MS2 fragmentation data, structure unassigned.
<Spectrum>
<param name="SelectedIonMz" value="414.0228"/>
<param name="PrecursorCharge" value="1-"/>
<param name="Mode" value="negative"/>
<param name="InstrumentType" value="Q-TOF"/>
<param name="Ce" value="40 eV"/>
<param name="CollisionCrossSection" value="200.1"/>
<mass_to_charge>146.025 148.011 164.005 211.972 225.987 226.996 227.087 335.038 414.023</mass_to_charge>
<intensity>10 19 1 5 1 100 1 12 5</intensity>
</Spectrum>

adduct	[M-H]-
formula	C18H13N3O5S2
smiles	CS(=O)(=O)c1ccc2nc(NC(=O)CN3C(=O)c4ccccc4C3=O)sc2c1
